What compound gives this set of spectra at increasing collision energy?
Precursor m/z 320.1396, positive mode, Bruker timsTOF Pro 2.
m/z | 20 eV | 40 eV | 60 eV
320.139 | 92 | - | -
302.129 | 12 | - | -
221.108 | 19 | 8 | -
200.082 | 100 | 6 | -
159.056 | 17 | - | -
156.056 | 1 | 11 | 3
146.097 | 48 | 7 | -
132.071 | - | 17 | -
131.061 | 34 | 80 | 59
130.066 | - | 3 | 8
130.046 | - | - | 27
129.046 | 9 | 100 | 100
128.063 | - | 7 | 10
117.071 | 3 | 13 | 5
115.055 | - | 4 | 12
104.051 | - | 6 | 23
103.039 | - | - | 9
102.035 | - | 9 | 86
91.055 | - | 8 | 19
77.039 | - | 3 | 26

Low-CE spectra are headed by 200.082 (C11H10N3O+); high-CE spectra are headed by 129.046 (C8H5N2+).
ADDUCT	[M+H]+
FRAGMENTS	302.129 C19H16N3O+, 200.082 C11H10N3O+, 159.056 C9H7N2O+, 156.056 C9H6N3+, 146.097 C10H12N+, 131.061 C8H7N2+, 129.046 C8H5N2+, 128.063 C10H8+
FORMULA	C19H17N3O2
SMILES	O=C(c1cnc2ccccc2n1)N1CCOC(c2ccccc2)C1
